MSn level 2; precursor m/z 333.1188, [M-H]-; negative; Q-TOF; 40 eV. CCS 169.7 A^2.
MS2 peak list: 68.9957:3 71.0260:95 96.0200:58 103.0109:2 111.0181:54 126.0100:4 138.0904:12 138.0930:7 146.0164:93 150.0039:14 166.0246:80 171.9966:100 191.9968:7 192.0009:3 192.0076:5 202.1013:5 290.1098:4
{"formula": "C13H17F3N4O3", "smiles": "O=C(NCc1nc(C(F)(F)F)no1)NC1CCC2(CC1)COC2"}
